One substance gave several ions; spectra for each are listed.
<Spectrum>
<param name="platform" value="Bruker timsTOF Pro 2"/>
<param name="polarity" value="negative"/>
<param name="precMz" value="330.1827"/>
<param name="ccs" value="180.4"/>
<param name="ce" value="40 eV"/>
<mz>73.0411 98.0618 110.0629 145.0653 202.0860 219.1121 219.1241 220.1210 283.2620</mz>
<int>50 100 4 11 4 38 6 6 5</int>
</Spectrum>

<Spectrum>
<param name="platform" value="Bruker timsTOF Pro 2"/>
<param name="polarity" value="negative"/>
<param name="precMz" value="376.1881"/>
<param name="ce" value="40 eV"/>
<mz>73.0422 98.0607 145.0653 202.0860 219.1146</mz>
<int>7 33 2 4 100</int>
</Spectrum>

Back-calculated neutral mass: 331.1900 from 330.1827 as [M-H]-, 331.1899 from 376.1881 as [M+HCOO]-.
Question: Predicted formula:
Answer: C18H25N3O3
Question: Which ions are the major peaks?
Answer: from the [M+HCOO]- precursor, 219.1146 C12H15N2O2-; 202.0860 C12H12NO2-; 98.0607 C5H8NO-; 73.0422 C2H5N2O-
Question: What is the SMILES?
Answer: Cc1ccc(CCC(=O)NCC(=O)N2CCCC(C(N)=O)C2)cc1
